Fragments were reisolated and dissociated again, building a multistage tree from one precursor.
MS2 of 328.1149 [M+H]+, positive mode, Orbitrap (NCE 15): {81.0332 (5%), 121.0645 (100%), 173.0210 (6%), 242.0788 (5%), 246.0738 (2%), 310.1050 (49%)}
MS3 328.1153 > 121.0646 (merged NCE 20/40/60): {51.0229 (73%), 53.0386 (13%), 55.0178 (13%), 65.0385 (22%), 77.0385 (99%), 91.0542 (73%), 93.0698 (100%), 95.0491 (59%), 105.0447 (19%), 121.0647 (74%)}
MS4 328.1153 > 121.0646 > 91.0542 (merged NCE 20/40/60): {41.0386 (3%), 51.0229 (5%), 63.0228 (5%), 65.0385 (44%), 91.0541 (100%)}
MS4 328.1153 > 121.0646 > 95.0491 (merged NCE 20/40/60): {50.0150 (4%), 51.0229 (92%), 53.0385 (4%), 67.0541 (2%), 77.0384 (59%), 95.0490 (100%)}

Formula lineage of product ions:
C16H17F3NO3+ -(C8H8F3NO2)-> C8H9O+ -(CH2O)-> C7H7+
C16H17F3NO3+ -(C8H8F3NO2)-> C8H9O+ -(C2H2)-> C6H7O+
Formula: C16H16F3NO3
What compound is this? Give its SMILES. CC(O)(CNC(=O)c1ccccc1C(F)(F)F)Cc1ccco1
